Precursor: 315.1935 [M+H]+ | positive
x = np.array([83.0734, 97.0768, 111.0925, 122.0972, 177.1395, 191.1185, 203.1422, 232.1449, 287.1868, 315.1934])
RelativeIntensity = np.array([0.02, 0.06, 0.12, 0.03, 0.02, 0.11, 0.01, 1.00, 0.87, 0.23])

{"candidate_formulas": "C16H22N6O (+2.3 ppm), C12H27FN2O6 (+2.9 ppm), C21H24F2 (+5.1 ppm), C10H27ClN6O3 (+9.3 ppm); 24 CHNOPSFCl formulas within 10 ppm", "formula": "C16H22N6O", "groups": "tertiary amine; pyrrolidine", "smiles": "Cn1nncc1CN1CC2CCCC2(c2nnc(C3CC3)o2)C1", "instrument": "Bruker timsTOF Pro 2", "collision_energy": "20 eV", "ccs": "180.0"}
